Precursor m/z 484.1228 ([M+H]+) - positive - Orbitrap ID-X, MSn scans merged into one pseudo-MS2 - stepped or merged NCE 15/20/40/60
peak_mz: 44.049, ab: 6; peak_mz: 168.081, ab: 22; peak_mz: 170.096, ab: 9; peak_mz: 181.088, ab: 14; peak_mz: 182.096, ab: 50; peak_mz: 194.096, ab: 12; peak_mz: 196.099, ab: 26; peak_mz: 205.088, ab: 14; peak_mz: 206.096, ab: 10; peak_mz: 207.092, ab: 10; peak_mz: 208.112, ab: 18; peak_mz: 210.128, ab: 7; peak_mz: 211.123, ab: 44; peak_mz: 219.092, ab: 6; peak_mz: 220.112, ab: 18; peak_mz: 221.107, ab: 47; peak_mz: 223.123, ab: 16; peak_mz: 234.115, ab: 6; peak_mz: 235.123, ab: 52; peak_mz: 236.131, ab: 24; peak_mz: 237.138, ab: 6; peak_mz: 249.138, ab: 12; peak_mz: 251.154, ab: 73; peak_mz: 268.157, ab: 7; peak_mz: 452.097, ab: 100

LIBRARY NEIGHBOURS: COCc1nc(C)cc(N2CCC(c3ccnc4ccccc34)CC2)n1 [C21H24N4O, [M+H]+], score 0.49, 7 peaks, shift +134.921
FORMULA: C24H26BrN3O3
FRAGMENTS: 452.097 C23H23BrN3O2+; 251.154 C17H19N2+; 235.123 C16H15N2+
GROUPS: ester; methoxy; tertiary amine; benzene ring; pyridine; indole; piperidine
SMILES: COC12CC(COC(=O)c3cncc(Br)c3)CN(C)C1Cc1cn(C)c3cccc2c13
NAME: nicergoline
